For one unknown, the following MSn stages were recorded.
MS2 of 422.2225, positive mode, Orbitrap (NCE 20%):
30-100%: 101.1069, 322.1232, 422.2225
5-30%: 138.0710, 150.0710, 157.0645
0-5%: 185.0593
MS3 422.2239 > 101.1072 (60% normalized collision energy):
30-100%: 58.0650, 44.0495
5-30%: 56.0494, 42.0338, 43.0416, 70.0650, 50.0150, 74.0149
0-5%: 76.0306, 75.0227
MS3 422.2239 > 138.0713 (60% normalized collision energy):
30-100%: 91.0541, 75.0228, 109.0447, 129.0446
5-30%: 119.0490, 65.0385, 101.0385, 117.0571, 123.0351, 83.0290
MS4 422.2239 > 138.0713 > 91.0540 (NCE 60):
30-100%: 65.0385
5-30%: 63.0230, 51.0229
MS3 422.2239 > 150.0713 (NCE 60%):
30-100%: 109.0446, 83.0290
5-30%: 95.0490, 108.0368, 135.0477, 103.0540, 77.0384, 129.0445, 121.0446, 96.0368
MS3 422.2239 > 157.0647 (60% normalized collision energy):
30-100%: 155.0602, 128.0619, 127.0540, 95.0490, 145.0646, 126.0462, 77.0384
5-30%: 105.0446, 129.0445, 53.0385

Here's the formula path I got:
C25H29FN3O2+ -(C20H16FNO2)-> C5H13N2+
C25H29FN3O2+ -(C17H20N2O2)-> C8H9FN+ -(CH2FN)-> C7H7+
C25H29FN3O2+ -(C16H20N2O2)-> C9H9FN+
C25H29FN3O2+ -(C14H20FN3O)-> C11H9O+
{"adduct": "[M+H]+", "formula": "C25H28FN3O2", "smiles": "CN1CCN(C(CNC(=O)COc2ccc3ccccc3c2)c2ccc(F)cc2)CC1"}
